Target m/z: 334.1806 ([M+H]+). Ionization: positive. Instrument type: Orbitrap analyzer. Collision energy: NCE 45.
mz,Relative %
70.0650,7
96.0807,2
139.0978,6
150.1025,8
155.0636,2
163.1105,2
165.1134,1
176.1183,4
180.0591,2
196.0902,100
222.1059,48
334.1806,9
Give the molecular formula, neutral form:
C15H23N7S
Proposed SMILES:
C(Cn1nccn1)N1CCN(c2cc(CC)nc(SC)n2)CC1
